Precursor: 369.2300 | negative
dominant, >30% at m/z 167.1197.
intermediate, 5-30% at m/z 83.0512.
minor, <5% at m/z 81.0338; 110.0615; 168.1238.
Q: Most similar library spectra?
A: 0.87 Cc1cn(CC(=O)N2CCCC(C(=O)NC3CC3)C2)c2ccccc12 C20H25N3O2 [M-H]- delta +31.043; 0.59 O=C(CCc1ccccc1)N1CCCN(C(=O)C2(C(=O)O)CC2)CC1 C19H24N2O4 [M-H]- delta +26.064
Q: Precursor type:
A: [M-H]-
Q: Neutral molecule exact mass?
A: 370.2369
Q: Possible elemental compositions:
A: C21H30N4O2 (+1.1 ppm), C16H30F4N4O (+4.6 ppm), C18H31F5N2 (-9.4 ppm); 36 CHNOPSFCl formulas within 10 ppm
Q: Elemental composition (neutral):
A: C21H30N4O2
Q: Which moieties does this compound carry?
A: amide, aniline nitrogen, urea, benzene ring, piperidine
Q: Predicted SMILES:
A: CN1CCC(CNC(=O)N2CCCC(C(=O)NC3CC3)C2)c2ccccc21
Q: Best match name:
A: N3-cyclopropyl-N1-[(1-methyl-1,2,3,4-tetrahydroquinolin-4-yl)methyl]piperidine-1,3-dicarboxamide
Q: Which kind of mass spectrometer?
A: Bruker timsTOF Pro 2
Q: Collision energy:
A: 40 eV
Q: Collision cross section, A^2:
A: 194.3
